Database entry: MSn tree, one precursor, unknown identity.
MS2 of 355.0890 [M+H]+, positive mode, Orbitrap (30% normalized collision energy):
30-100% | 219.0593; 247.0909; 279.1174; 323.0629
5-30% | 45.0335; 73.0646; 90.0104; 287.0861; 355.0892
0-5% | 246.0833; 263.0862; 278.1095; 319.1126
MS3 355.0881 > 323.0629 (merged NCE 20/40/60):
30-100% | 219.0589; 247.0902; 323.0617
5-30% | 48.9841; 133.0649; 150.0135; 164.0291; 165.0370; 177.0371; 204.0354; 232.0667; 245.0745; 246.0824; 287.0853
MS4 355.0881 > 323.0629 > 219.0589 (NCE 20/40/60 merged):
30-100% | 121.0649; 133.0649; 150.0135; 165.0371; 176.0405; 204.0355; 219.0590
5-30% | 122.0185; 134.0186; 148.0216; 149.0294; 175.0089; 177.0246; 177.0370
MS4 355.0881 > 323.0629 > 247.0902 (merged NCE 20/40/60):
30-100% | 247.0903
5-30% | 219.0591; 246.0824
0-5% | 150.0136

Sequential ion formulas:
C16H20ClN2O3S+ -(CH4O)-> C15H16ClN2O2S+ -(C4H5ClO)-> C11H11N2OS+
C16H20ClN2O3S+ -(CH4O)-> C15H16ClN2O2S+ -(C2HClO)-> C13H15N2OS+
Q: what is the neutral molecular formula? C16H19ClN2O3S
Ontology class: Benzenoids > Phenol ethers > Anisoles
Annotated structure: COCCCN(C(=O)CCl)c1nc(-c2ccc(OC)cc2)cs1
